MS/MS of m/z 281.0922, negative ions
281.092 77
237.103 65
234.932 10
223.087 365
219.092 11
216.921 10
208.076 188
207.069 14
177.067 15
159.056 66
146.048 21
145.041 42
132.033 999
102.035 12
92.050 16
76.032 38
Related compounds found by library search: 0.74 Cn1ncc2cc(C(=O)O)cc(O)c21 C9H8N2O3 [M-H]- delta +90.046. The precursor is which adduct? [M-H]-. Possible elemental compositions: C10H15N6O2P (+0.2 ppm), C16H14N2O3 (-3.4 ppm), C8H16ClFN6O2 (-4.4 ppm); 17 CHNOPSFCl formulas within 5 ppm. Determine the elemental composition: C16H14N2O3. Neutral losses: CO2 (carbon dioxide) to 237.103. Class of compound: Organoheterocyclic compounds > Benzopyrazoles > Indazoles. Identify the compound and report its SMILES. c1cccc2c1c(OCC(=O)O)nn2Cc1ccccc1. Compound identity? bendazac. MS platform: Orbitrap ID-X, MSn scans merged into one pseudo-MS2. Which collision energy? merged NCE 15/20/40/60.
